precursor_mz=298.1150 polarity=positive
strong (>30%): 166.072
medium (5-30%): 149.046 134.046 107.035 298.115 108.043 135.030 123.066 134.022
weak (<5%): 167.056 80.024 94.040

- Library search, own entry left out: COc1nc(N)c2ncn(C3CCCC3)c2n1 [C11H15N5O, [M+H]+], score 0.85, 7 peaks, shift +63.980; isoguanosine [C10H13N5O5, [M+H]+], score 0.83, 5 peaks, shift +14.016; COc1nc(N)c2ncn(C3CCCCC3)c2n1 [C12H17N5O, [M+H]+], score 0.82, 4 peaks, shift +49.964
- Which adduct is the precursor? [M+H]+
- What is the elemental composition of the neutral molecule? C11H15N5O5
- Equivalents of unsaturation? 7
- Chemical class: Nucleosides, nucleotides, and analogues / Purine nucleosides
- What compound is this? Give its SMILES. COc1nc(N)c2ncn(C3OC(CO)C(O)C3O)c2n1
- Assigned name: Spongosine
- From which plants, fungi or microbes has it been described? Vibrio harveyi
- Instrument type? Orbitrap ID-X, MSn scans merged into one pseudo-MS2
- Collision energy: NCE 20/30/40/60 merged
